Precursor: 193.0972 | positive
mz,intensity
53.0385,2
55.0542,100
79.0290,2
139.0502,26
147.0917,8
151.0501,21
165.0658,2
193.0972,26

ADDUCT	[M+H]+
NEUTRAL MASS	192.0899
CANDIDATE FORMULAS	C10H12N2O2 (+0.2 ppm), C5H13ClN6 (+4.7 ppm)
FORMULA	C10H12N2O2
FRAGMENTS	151.0501 C7H7N2O2+; 147.0917 C9H11N2+; 139.0502 C6H7N2O2+; 55.0542 C4H7+
SMILES	O=C(O)c1ccnc(NC2CCC2)c1
INSTRUMENT	Orbitrap ID-X
COLLISION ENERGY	30% (normalized)
